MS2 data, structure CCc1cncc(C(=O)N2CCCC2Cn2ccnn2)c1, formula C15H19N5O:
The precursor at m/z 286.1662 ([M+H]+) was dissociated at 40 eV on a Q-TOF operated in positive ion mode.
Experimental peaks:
+++ (> 30 %) | 106.0660 [C7H8N+]; 134.0609 [C8H8NO+]; 217.1341
++ (5–30 %) | 77.0394 [C6H5+]; 79.0552
+ (≤ 5 %) | 78.0344 [C5H4N+]; 120.0825; 121.0902; 175.0880 [C10H11N2O+]
Collision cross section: 168.4
